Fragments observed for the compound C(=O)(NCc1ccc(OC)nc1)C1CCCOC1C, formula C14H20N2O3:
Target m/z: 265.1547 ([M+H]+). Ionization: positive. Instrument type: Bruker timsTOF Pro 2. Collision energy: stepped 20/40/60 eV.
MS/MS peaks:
78.034 (2) 80.050 (3) 94.065 (8) 99.081 (3) 108.044 (8) 110.060 (5) 122.060 (100) 127.076 (2) 139.087 (10) 165.066 (4) 265.155 (46)
CCS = 164.3
